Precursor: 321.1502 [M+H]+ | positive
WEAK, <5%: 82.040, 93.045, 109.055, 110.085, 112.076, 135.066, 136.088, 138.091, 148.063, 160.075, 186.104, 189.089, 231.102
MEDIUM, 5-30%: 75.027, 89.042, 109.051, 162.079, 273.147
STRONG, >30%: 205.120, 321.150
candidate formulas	C13H25ClN4OS (-2.6 ppm), C14H26ClN2O2P (+2.8 ppm), C14H20N6OS (+3.1 ppm), C13H22ClFN4O2 (+4.3 ppm), C13H24N2O5S (+7.3 ppm); 41 CHNOPSFCl formulas within 10 ppm
formula	C14H20N6OS
fragments	273.147 C13H17N6O+; 205.120 C9H13N6+; 189.089 C8H9N6+; 162.079 C7H8N5+; 148.063 C6H6N5+; 138.091 C8H12NO+; 89.042 C4H9S+; 75.027 C3H7S+
smiles	CSC(C)CC(=O)N1CCN(c2cncc3ncnn23)CC1
instrument	Bruker timsTOF Pro 2
collision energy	stepped 20/40/60 eV
ccs	171.5
